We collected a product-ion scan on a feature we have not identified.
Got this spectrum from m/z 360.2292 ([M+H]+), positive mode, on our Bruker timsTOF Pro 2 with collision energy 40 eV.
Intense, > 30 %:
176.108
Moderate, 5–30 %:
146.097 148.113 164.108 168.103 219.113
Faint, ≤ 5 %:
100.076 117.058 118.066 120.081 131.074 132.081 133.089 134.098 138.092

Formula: C20H29N3O3
Smiles: C1COCCN1c1ccccc1CNC(=O)N1CCOC(C)(C2CC2)C1
